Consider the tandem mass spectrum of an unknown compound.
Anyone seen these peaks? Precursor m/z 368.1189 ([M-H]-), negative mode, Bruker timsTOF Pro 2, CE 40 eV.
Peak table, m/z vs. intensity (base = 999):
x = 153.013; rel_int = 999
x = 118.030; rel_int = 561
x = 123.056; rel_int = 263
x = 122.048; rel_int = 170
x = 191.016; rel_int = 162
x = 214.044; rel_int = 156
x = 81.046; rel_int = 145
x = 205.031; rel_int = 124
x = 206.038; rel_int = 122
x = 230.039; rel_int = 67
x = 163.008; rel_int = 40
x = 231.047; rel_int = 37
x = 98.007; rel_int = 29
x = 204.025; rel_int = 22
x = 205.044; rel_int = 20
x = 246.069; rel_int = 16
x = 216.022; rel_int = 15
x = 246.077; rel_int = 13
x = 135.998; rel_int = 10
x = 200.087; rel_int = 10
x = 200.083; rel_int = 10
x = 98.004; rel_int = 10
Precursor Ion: C18H18N5O2S-
Fragments: 230.039 C11H8N3OS-, 214.044 C11H8N3S-, 206.038 C9H8N3OS-, 153.013 C6H5N2OS-, 123.056 C6H7N2O-, 81.046 C4H5N2-
Formula: C18H19N5O2S
Rdbe: 12
Smiles: C=CCn1c(SCc2nc(C)cc(O)n2)nnc1-c1ccccc1OC
